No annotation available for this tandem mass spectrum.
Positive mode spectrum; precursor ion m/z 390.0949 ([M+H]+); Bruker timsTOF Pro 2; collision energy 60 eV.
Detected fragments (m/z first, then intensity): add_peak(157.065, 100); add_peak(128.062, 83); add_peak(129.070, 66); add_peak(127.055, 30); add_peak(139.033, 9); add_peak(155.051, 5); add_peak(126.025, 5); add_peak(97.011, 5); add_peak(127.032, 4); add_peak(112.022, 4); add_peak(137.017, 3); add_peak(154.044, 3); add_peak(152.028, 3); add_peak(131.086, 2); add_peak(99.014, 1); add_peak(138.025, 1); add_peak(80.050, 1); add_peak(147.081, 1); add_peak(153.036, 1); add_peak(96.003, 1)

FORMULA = C18H19N3O3S2
GROUPS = amide; aniline nitrogen; sulfonamide; benzene ring; thiazole
SMILES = c12sc(NS(C)(=O)=O)nc1CCN(C(=O)c1ccc3c(c1)CCC=C3)C2
